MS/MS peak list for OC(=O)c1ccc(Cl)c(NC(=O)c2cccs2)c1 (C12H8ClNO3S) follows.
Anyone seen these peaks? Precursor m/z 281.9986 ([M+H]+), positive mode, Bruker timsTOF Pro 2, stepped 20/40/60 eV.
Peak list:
High: 110.990, 228.012, 263.988
Mid: 82.995, 200.017, 281.999
Low: 85.011, 91.018, 170.001, 172.022, 197.996
